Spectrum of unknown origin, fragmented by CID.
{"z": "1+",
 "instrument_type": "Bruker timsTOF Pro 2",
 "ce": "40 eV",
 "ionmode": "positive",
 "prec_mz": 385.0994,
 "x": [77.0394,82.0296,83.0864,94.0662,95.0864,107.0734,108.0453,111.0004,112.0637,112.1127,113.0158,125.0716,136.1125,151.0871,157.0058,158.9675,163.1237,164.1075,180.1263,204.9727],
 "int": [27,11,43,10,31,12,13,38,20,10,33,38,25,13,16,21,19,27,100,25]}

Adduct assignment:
[M+H]+
What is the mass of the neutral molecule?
384.0911
Diagnostic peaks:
77.0394 = phenyl
Composition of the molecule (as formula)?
C17H21ClN2O4S
Note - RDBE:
8
Which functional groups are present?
methoxy; aniline nitrogen; sulfonamide; benzene ring; aryl chloride
2D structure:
COc1ccc(Cl)cc1S(=O)(=O)Nc1onc(C2CCCCC2)c1C
